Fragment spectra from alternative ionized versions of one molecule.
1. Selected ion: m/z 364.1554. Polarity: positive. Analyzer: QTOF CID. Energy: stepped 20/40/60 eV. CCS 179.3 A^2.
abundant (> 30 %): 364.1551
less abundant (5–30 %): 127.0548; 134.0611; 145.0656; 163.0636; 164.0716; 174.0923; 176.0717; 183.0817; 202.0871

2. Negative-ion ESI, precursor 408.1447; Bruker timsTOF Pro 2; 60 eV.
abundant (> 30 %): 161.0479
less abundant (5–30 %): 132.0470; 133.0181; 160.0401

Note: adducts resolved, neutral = 363.1481 from 364.1554 as [M+H]+, 363.1465 from 408.1447 as [M+HCOO]-.
{"formula": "C22H21NO4", "fragments": "from the [M+H]+ precursor, 202.0871 C12H12NO2+, 183.0817 C13H11O+, 176.0717 C10H10NO2+, 174.0923 C11H12NO+, 163.0636 C9H9NO2+", "smiles": "O=C1CCc2cc(OCC(O)COc3ccc4ccccc4c3)ccc2N1"}
